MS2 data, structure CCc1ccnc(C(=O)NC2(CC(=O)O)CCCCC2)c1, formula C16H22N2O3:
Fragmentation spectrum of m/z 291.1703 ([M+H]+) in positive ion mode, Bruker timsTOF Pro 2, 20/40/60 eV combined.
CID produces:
mz: [67.055, 77.039, 79.055, 81.070, 95.086, 106.066, 123.081, 133.076, 134.061, 151.087, 231.150, 273.160, 291.171]
abundance: [2, 13, 19, 19, 9, 100, 12, 4, 24, 94, 8, 5, 14]
assignment: ["C5H7+", "C6H5+", "C6H7+", "C6H9+", "C7H11+", "C7H8N+", "C8H11O+", "C8H9N2+", "C8H8NO+", "C8H11N2O+", "C14H19N2O+", "C16H21N2O2+", "C16H23N2O3+"]
CCS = 170.7
